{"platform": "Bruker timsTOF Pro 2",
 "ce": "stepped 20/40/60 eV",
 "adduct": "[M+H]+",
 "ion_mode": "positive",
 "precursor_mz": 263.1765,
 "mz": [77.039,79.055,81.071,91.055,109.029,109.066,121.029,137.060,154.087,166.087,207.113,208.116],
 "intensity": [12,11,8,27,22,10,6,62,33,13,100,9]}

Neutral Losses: C4H8 (butene) to 207.113
Formula: C15H22N2O2
Smiles: CC(C)c1ccoc1C(=O)N(CCC#N)C(C)(C)C
